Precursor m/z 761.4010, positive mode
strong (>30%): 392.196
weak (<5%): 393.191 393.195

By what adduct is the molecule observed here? [2M+Na]+
Determine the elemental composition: C21H27N3O3
MS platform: Bruker timsTOF Pro 2
CE: 20/40/60 eV combined
CCS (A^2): 286.3
